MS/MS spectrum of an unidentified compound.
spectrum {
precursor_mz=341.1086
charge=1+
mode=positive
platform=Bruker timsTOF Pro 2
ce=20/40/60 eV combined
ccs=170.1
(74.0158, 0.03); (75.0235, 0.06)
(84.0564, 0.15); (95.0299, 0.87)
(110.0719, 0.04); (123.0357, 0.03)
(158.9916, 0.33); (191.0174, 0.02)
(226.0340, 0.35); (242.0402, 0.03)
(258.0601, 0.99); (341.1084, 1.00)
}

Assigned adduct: [M+H]+. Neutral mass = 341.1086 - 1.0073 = 340.1013 Da.
Elemental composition C14H17FN4O3S (+2.3 ppm, RDBE 8), picked from 90 formulas within 10 ppm.
Sub-formulas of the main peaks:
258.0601 C11H13FNO3S+, loss of C3H5N3
226.0340 C10H9FNO2S+, loss of C4H9N3O
158.9916 C6H4FO2S+, loss of C8H14N4O
95.0299 C6H4F+, loss of C8H14N4O3S
84.0564 C3H6N3+, loss of C11H12FNO3S
75.0235 C6H3+, loss of C8H15FN4O3S
Thus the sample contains 3-[(2S,4R)-1-(3-fluorobenzenesulfonyl)-4-methoxypyrrolidin-2-yl]-4-methyl-4H-1,2,4-triazole (C14H17FN4O3S), drawn as C1(c2nncn2C)CC(OC)CN1S(=O)(=O)c1cccc(F)c1.
